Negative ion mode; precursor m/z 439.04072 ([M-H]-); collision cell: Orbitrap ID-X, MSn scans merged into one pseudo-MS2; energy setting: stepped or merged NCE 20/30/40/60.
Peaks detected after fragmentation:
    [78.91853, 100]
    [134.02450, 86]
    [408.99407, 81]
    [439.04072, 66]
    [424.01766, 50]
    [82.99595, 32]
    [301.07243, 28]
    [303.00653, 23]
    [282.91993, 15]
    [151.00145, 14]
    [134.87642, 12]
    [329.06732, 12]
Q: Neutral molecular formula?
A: C20H17BrN4O3
Q: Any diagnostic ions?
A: 78.91853 = bromide
Q: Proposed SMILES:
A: COc1ccc(Nc2c(-c3ccccc3O)nc3cnc(Br)cn23)cc1OC
